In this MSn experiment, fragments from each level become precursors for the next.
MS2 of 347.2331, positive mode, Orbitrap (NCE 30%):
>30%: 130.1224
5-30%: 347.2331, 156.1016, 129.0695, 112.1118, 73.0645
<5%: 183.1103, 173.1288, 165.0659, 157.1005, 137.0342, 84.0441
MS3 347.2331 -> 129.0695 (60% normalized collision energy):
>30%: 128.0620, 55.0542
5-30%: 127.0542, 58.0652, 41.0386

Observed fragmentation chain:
C20H31N2O3+ -(C10H22N2O3)-> C10H9+
- Adduct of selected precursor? [M+H]+
- Formula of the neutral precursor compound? C20H30N2O3
- Report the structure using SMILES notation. CC1CN(C(=O)NCC2(c3ccccc3)CCOCC2)CC(C)(C)O1
